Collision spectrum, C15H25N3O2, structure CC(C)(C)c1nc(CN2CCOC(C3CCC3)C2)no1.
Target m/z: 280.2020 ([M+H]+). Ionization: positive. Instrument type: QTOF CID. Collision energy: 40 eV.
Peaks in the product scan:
strong (>30%): 86.060 [C4H8NO+] 154.123 [C9H16NO+] 126.092 [C7H12NO+]
medium (5-30%): 81.070 [C6H9+] 70.065 [C4H8N+] 79.054 [C6H7+] 112.076 [C6H10NO+] 124.113 [C8H14N+] 72.081 [C4H10N+] 124.076 [C7H10NO+]
weak (<5%): 69.070 [C5H9+] 99.068 [C5H9NO+]
CCS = 174.2
